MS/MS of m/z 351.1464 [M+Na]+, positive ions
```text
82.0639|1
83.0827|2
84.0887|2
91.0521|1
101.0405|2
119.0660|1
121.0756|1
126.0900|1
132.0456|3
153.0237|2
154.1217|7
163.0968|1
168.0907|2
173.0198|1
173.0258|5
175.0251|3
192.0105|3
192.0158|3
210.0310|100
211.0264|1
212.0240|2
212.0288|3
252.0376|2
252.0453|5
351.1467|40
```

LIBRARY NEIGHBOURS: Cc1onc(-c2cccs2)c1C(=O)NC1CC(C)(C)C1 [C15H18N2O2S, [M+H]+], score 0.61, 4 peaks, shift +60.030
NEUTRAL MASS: 328.1569
FORMULA: C14H24N4O3S
SMILES: Cc1nc(S(=O)(=O)NCCC(=O)N2CCCC(C)C2)cn1C
INSTRUMENT: Bruker timsTOF Pro 2
COLLISION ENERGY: 40 eV
CCS: 182.2
